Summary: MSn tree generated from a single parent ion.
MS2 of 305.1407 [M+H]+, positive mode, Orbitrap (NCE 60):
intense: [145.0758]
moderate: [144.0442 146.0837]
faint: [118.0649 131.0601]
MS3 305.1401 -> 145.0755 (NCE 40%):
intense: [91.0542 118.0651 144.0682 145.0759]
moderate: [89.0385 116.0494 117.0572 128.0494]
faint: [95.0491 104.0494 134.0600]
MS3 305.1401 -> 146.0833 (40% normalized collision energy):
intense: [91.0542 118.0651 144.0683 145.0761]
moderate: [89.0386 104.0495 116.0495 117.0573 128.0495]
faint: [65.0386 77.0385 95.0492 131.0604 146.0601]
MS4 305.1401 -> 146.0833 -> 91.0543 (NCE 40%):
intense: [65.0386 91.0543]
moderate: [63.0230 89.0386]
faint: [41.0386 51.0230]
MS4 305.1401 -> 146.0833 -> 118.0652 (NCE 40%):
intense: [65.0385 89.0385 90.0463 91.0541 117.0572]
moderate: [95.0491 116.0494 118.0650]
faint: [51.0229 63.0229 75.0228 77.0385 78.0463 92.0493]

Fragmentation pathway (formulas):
C18H17N4O+ -(C9H8N2O)-> C9H9N2+
C18H17N4O+ -(C9H7N2O)-> C9H10N2+ -(CH2N)-> C8H8N+
Assigned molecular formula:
C18H16N4O
What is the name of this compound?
N-[(1-METHYL-1H-1,3-BENZODIAZOL-5-YL)METHYL]-1H-INDOLE-6-CARBOXAMIDE
Enter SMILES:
Cn1cnc2cc(CNC(=O)c3ccc4cc[nH]c4c3)ccc21
